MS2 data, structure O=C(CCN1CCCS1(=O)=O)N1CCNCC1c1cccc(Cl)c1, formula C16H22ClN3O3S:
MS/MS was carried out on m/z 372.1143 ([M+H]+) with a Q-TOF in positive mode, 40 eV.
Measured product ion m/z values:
strong (>30%): 98.0608 [C5H8NO+] 134.0279 [C4H8NO2S+]
medium (5-30%): 154.0425 [C8H9ClN+] 180.0578 [C10H11ClN+] 197.0846 [C10H14ClN2+] 219.0804 234.0686 [C13H13ClNO+]
Collision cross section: 184.2
